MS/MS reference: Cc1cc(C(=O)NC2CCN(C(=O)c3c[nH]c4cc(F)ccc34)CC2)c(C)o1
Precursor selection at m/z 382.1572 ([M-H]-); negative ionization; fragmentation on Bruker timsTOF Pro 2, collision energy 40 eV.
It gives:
m/z | 93.0343 | 95.0501 | 125.0718 | 137.0480 | 139.0403 | 179.1187 | 206.1058 | 221.1294 | 243.0939 | 260.1201 | 286.1002 | 382.1560
intensity | 2 | 32 | 2 | 3 | 2 | 2 | 64 | 100 | 4 | 11 | 11 | 52
